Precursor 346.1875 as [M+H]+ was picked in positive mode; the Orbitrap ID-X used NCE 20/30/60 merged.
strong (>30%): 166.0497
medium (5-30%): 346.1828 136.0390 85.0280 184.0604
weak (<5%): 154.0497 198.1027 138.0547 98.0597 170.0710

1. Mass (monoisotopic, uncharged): 345.1801
2. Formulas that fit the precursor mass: C17H23N5O3 (+0.4 ppm), C12H24ClN9O (+2.9 ppm), C14H29F2NO4S (+4.9 ppm), C16H28ClN3O3 (-4.9 ppm); 20 CHNOPSFCl formulas within 5 ppm
3. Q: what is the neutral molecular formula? C17H23N5O3
4. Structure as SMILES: CCc1nc(C2CCN(C(=O)c3ccc(OC)nc3OC)CC2)n[nH]1
5. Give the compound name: 3-[4-(5-ETHYL-4H-1,2,4-TRIAZOL-3-YL)PIPERIDINE-1-CARBONYL]-2,6-DIMETHOXYPYRIDINE
